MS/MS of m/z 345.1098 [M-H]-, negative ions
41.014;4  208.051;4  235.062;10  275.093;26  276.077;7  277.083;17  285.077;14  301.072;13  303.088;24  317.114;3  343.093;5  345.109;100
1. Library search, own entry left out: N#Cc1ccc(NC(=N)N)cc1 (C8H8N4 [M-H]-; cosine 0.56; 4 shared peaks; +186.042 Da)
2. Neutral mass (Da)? 346.1178
3. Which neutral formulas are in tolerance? C13H15ClN10 (+0.3 ppm), C14H19FN2O7 (-1.6 ppm), C18H14N6O2 (-2.2 ppm), C20H23ClOS (+3.6 ppm); 44 CHNOPSFCl formulas within 5 ppm
4. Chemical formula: C18H14N6O2
5. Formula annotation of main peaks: 317.114 C17H13N6O-; 285.077 C17H9N4O-
6. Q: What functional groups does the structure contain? phenol, benzene ring, pyrimidine
7. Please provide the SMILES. Nc1nc(N)c2nc(-c3cccc(O)c3)c(-c3cccc(O)c3)nc2n1
8. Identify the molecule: 6,7-Bis(3-hydroxyphenyl)pteridine-2,4-diamine
9. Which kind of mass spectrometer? Orbitrap ID-X, MSn scans merged into one pseudo-MS2
10. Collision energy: NCE 20/40/45/60 merged
